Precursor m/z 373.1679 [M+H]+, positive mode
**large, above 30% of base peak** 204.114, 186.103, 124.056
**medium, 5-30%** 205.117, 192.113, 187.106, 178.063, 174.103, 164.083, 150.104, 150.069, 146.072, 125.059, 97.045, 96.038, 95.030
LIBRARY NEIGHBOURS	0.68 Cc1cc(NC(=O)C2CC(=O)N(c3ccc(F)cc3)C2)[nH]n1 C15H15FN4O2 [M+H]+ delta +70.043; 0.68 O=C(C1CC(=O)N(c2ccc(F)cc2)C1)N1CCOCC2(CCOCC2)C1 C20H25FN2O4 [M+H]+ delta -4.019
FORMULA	C19H21FN4O3
FRAGMENTS	124.056 C7H7FN+; 97.045 C6H6F+; 96.038 C6H5F+
SMILES	O=C(Nc1cc(C2CCOCC2)[nH]n1)C1CC(=O)N(c2ccc(F)cc2)C1
INSTRUMENT	Bruker timsTOF Pro 2
COLLISION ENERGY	60 eV
CCS	196.3
